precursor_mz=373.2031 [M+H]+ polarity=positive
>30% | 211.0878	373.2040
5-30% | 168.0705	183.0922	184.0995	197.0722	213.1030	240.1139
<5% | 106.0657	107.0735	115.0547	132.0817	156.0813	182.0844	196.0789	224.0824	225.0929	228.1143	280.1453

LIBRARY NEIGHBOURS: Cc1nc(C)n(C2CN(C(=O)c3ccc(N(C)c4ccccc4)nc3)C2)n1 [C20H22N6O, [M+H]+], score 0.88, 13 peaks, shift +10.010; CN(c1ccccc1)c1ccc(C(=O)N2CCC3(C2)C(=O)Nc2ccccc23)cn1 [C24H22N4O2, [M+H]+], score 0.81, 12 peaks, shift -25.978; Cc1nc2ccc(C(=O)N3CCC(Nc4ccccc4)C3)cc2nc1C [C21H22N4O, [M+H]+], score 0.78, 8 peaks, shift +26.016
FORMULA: C23H24N4O
PRECURSOR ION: C23H25N4O+
GROUPS: amide, aniline nitrogen, benzene ring, pyridine, pyrrolidine
SMILES: CN(c1ccccc1)c1ccc(C(=O)N2CCC(Nc3ccccc3)C2)cn1
NAME: N-methyl-N-phenyl-5-[3-(phenylamino)pyrrolidine-1-carbonyl]pyridin-2-amine
INSTRUMENT: Bruker timsTOF Pro 2
COLLISION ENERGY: stepped 20/40/60 eV
CCS: 187.9
